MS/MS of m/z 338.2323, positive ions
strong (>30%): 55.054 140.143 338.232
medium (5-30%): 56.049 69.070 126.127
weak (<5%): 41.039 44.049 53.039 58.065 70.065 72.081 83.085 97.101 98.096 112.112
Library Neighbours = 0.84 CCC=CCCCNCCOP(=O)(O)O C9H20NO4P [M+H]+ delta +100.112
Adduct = [M+H]+
Neutral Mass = 337.2253
Formula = C19H31NO4
Fragments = 140.143 C9H18N+; 126.127 C8H16N+; 112.112 C7H14N+; 69.070 C5H9+; 58.065 C3H8N+; 56.049 C3H6N+; 55.054 C4H7+; 44.049 C2H6N+
Smiles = COc1cccc(OC)c1OCCOCCN1CC(C)CC(C)C1
Instrument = Orbitrap ID-X, MSn scans merged into one pseudo-MS2
Collision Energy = stepped or merged NCE 20/40/45/60
